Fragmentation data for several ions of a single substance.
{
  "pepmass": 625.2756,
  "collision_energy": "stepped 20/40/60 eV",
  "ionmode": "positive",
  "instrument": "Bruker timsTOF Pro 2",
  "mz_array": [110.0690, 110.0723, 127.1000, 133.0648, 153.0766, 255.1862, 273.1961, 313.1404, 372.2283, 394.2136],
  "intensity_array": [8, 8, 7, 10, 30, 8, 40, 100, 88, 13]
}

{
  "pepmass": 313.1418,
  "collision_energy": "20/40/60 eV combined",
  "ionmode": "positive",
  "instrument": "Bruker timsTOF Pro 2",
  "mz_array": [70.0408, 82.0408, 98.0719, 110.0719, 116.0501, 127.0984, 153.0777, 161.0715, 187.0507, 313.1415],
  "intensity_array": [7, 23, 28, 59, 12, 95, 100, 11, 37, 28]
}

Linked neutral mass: 312.1342 from 625.2756 as [2M+H]+, 312.1345 from 313.1418 as [M+H]+
Formula: C15H16N6O2
Fragments: from the [M+H]+ precursor, 187.0507 C10H7N2O2+; 153.0777 C6H9N4O+; 127.0984 C5H11N4+; 110.0719 C5H8N3+; 98.0719 C4H8N3+
Smiles: CCn1cnnc1CNC(=O)Nc1cc(-c2ccccc2)on1
